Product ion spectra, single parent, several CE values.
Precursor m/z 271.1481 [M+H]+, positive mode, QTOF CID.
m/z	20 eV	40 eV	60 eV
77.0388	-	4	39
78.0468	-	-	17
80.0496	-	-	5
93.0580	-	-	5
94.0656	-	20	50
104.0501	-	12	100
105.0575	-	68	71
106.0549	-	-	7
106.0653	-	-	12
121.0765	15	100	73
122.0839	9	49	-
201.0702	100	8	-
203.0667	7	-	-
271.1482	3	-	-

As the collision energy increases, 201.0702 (C8H13N2O2S+) gives way to 104.0501 (C7H6N+) as the dominant ion.
Key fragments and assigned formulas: 201.0702 C8H13N2O2S+, 122.0839 C7H10N2+, 121.0765 C7H9N2+, 106.0653 C7H8N+, 105.0575 C7H7N+, 104.0501 C7H6N+, 77.0388 C6H5+
State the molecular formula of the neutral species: C13H22N2O2S
What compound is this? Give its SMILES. CCC(CC)Nc1ccc(C)c(NS(C)(=O)=O)c1
